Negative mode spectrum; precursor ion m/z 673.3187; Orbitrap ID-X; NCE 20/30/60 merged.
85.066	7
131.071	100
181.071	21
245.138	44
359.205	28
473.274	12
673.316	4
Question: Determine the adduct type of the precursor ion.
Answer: [M+Cl]-
Question: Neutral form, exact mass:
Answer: 638.3514
Question: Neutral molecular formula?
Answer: C30H54O14
Question: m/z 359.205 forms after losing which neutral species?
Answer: C12H23ClO7
Question: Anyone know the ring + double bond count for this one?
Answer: 4
Question: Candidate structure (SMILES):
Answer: CCC(C)C(O)C(=O)OC(C(=O)OC(C(=O)OC(C(=O)OCC(O)C(O)C(O)C(O)CO)C(C)CC)C(C)CC)C(C)CC
